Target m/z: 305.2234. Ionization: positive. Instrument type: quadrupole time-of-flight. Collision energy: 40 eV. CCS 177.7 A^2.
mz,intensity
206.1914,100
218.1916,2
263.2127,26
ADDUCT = [M+H]+
NEUTRAL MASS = 304.2151
CANDIDATE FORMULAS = C18H28N2O2 (+3.4 ppm), C13H29ClN6 (+6.2 ppm), C23H28 (-9.8 ppm); 10 CHNOPSFCl formulas within 10 ppm
FORMULA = C18H28N2O2
FRAGMENTS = 263.2127 C16H27N2O+, 206.1914 C14H24N+
NEUTRAL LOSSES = C2H2O (ketene) to 263.2127
SMILES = CC(=O)NCC(=O)N1CCC2(CC1)C1CC3CC(C1)CC2C3
